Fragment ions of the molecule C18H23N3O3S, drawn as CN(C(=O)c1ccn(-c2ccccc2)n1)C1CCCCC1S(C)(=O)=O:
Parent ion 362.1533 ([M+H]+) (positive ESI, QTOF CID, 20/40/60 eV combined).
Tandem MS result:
- LARGE (> 30 %): 171.0559
- MEDIUM (5–30 %): 116.0500 142.0530 362.1542
- SMALL (≤ 5 %): 89.0391 202.0979
